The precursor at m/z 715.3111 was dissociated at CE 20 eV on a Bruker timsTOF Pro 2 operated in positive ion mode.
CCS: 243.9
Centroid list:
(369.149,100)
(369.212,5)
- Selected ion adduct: [2M+Na]+
- Formula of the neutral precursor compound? C18H20F2N4O
